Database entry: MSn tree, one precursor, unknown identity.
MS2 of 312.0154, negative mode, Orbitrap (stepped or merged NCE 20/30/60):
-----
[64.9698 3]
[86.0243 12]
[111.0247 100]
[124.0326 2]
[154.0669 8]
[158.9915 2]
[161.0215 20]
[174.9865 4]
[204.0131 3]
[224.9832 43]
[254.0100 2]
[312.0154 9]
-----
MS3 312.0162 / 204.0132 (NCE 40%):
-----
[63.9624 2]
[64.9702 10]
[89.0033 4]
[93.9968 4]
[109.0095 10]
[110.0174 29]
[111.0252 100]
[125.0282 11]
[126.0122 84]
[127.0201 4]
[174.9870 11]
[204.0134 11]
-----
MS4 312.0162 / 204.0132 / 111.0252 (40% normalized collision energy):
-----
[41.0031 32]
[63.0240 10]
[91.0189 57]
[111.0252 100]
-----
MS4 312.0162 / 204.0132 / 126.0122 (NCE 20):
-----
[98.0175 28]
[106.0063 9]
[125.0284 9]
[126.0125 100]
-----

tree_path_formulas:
C10H9F3NO5S-, minus C3H2F2O2 gives C7H7FNO3S-, minus CH3NO2S gives C6H4FO-
Which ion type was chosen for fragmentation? [M-H]-. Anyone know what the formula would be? C10H10F3NO5S. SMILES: CN(CC(=O)O)S(=O)(=O)c1cc(F)ccc1OC(F)F.
